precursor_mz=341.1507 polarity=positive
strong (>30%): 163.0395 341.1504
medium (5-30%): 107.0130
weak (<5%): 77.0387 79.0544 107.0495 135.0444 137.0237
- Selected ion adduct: [M+H]+
- Neutral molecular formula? C19H20N2O4
- Which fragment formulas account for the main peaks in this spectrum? 163.0395 C9H7O3+, 135.0444 C8H7O2+, 107.0495 C7H7O+, 107.0130 C6H3O2+, 79.0544 C6H7+, 77.0387 C6H5+
- Suggested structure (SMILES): c1(C(=O)Nc2ccccc2N2CCOCC2)cccc2c1OCCO2
- Instrument: Bruker timsTOF Pro 2
- Energy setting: 20/40/60 eV combined
- Collision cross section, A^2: 178.0
